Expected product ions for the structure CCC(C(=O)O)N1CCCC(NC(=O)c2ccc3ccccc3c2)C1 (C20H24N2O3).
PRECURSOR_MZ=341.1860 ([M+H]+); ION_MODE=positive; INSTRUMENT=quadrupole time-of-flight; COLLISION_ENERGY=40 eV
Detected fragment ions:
82.0655 4 C5H8N+
83.0736 6 C5H9N+
84.0813 3 C5H10N+
116.0710 3 C5H10NO2+
124.1130 24 C8H14N+
127.0549 47 C10H7+
142.1235 13 C8H16NO+
155.0498 100 C11H7O+
170.1181 32 C9H16NO2+
238.1238 19 C16H16NO+
295.1804 3 C19H23N2O+
CCS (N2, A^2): 191.6
